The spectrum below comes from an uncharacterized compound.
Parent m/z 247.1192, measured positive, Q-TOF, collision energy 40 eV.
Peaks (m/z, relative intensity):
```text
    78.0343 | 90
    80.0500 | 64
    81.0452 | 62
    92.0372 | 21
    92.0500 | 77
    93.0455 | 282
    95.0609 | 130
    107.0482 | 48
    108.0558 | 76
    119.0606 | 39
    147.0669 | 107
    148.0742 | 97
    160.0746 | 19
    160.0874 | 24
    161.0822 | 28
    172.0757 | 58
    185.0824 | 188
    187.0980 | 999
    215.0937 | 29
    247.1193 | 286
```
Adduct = [M+H]+
Formula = C12H14N4O2
Smiles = COC(=O)C1CCn2c(nnc2-c2ccc[nH]2)C1
Name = methyl 3-(1H-pyrrol-2-yl)-5H,6H,7H,8H-[1,2,4]triazolo[4,3-a]pyridine-7-carboxylate
